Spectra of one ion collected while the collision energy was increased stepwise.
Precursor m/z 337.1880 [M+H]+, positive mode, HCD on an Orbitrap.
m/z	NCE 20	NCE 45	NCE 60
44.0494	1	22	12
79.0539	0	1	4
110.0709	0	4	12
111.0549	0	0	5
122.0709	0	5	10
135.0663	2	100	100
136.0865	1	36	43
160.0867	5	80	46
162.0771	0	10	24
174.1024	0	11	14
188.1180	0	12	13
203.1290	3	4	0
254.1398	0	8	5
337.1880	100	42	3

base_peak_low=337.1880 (C17H21N8+); base_peak_high=135.0663 (C6H7N4+)
Q: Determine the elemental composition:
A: C17H20N8
Q: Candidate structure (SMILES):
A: Cc1ccnc(N2CC3CN(c4cc(C)nc5ncnn45)CC3C2)n1
